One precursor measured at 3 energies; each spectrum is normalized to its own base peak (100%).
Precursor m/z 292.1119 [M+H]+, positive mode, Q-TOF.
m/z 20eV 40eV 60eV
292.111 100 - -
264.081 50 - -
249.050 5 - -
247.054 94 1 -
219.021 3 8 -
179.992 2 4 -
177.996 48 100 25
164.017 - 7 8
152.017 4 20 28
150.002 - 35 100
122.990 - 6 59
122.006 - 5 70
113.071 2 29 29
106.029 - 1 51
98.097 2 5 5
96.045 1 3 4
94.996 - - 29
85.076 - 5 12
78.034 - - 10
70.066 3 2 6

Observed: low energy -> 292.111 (C14H18N3O2S+) base peak; high energy -> 150.002 (C7H4NOS+) base peak.
formula: C14H17N3O2S
smiles: CN(C)C1CCN(C(=O)c2nc3ccc(O)cc3s2)C1
